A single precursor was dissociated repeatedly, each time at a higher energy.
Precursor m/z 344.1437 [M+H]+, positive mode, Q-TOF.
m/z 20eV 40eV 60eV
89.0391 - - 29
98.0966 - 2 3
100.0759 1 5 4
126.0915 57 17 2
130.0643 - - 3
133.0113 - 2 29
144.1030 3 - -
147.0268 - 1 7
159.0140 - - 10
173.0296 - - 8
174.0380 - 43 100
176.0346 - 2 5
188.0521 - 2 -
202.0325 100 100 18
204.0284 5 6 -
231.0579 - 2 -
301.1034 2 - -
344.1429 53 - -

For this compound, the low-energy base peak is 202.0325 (C11H8NOS+) and the high-energy base peak is 174.0380 (C10H8NS+).
FRAGMENTS: 202.0325 C11H8NOS+, 174.0380 C10H8NS+, 126.0915 C7H12NO+, 89.0391 C7H5+
FORMULA: C18H21N3O2S
SMILES: Cc1nc(-c2ccc(C(=O)N3CC(N4CCOCC4)C3)cc2)cs1
